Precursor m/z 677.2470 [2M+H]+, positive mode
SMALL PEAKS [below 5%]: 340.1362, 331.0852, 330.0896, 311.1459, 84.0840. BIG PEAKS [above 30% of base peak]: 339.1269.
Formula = C15H16F2N4O3
Instrument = Bruker timsTOF Pro 2
Collision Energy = 20 eV
Ccs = 235.6
